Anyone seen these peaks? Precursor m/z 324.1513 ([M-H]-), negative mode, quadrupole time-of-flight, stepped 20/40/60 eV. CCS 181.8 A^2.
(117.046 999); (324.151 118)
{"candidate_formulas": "C19H20FN3O (-1.4 ppm), C12H25FN3O4P (+5.9 ppm), C17H25FNO2P (-6.5 ppm), C13H27NO6S (+8.2 ppm), C16H24ClN3O2 (+8.8 ppm); 30 CHNOPSFCl formulas within 10 ppm", "formula": "C19H20FN3O", "smiles": "CC(C)(C(=O)NCCn1cnc2ccccc21)c1ccc(F)cc1", "name": "N-[2-(1H-1,3-benzodiazol-1-yl)ethyl]-2-(4-fluorophenyl)-2-methylpropanamide"}
